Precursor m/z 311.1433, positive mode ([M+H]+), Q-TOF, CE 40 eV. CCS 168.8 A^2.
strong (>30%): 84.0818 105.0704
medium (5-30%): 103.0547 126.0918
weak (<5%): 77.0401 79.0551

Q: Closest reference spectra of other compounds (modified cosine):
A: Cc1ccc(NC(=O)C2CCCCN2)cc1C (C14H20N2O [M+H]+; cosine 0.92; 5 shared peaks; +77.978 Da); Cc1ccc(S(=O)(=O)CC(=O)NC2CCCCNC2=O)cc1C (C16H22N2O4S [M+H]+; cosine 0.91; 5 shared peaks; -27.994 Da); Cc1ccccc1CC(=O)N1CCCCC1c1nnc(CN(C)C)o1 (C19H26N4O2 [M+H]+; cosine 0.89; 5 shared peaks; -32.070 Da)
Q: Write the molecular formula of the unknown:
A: C15H22N2O3S
Q: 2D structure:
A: CC(=O)N1CCC(NS(=O)(=O)CCc2ccccc2)CC1
Q: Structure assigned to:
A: N-(1-acetylpiperidin-4-yl)-2-phenylethane-1-sulfonamide
